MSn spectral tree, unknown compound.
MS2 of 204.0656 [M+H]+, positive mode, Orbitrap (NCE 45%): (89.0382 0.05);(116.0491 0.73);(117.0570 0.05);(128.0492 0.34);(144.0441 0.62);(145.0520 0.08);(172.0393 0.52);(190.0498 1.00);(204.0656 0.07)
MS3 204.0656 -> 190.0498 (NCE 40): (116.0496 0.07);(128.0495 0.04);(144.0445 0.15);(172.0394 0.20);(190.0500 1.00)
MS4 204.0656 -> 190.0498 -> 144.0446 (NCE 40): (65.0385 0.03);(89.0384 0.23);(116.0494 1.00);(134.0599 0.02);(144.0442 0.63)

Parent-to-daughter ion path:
C11H10NO3+ -(CH2)-> C10H8NO3+ -(CH2O2)-> C9H6NO+
Q: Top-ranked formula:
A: C11H9NO3
Q: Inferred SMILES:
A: COc1c(C(=O)O)cnc2ccccc12
